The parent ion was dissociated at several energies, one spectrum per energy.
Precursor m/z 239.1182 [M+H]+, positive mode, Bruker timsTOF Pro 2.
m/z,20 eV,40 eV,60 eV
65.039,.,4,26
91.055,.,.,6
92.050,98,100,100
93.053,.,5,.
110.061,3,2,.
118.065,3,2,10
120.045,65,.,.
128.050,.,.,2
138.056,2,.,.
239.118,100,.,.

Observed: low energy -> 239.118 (C15H15N2O+) base peak; high energy -> 92.050 (C6H6N+) base peak.
{"formula": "C15H14N2O", "smiles": "Cc1cccc(C(=O)N2CCc3ccccc32)n1"}
